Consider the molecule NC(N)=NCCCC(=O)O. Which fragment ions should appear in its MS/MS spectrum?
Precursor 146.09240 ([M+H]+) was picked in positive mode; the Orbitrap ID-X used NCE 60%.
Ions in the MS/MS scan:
big peaks [> 30 %]: 45.03341 [C2H5O+],43.01778 [C2H3O+],86.05983 [C4H8NO+],69.03327 [C4H5O+]. mid-size peaks [5–30 %]: 43.02901 [CH3N2+],87.04384 [C4H7O2+],41.03851 [C3H5+],60.05543 [CH6N3+],56.04933 [C3H6N+],72.08052 [C4H10N+],44.01302. small peaks [≤ 5 %]: 84.08058,42.03375 [C2H4N+],68.04925 [C4H6N+],83.06020 [C4H7N2+].
